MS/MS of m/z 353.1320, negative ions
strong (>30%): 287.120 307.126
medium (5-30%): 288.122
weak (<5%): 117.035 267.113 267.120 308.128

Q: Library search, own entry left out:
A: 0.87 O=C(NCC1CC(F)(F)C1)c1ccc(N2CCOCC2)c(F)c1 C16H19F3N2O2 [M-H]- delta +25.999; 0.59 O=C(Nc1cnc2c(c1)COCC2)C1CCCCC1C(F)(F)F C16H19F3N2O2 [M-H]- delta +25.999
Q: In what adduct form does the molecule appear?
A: [M+HCOO]-
Q: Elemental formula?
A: C16H18F2N2O2
Q: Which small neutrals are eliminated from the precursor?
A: CH2O2 (formic acid from the adduct) to 307.126
Q: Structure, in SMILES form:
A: O=C(NCC1CCCN1CC(F)F)c1coc2ccccc12
Q: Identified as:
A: N-{[1-(2,2-difluoroethyl)pyrrolidin-2-yl]methyl}-1-benzofuran-3-carboxamide
Q: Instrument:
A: Bruker timsTOF Pro 2
Q: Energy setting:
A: 20 eV
Q: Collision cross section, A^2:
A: 181.2
